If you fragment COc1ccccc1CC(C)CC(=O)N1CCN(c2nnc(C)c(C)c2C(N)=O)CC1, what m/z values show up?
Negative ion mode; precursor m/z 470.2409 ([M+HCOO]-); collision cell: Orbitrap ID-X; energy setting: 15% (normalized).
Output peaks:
> peak 41.9980 11
> peak 44.9976 18
> peak 424.2354 100
